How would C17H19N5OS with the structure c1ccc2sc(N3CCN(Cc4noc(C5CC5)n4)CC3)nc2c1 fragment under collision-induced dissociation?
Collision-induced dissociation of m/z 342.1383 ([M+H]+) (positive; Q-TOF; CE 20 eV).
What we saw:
       m/z      Abund
---------------------
  232.0906       1.00
  342.1387       0.80
  177.0485       0.10
  151.0329       0.08
   82.0663       0.05
  216.0600       0.03
